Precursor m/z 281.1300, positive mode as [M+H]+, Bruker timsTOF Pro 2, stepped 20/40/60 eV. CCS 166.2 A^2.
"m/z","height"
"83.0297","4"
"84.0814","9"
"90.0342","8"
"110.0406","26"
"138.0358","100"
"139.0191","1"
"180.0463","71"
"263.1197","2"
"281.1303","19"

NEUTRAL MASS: 280.1223
PRECURSOR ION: C14H18FN2O3+
FRAGMENTS: 180.0463 C9H7FNO2+, 138.0358 C7H5FNO+, 110.0406 C6H5FN+
FORMULA: C14H17FN2O3
RDBE: 7
GROUPS: amide, alcohol, benzene ring, pyrrolidine, aryl fluoride
SMILES: CC(=O)Nc1ccc(C(=O)N2CCCC2CO)cc1F
